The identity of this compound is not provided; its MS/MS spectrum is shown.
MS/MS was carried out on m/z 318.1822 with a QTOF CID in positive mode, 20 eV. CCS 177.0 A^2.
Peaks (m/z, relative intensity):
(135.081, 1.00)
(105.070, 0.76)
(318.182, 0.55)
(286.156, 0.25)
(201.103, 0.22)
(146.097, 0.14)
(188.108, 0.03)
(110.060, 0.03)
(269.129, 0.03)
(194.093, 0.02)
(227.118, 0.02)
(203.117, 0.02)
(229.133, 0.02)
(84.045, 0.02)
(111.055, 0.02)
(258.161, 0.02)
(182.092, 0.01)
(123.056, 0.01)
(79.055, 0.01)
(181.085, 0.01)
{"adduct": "[M+H]+", "formula": "C17H23N3O3", "smiles": "COCc1cccc(CNC2COCC2Oc2cnn(C)c2)c1"}
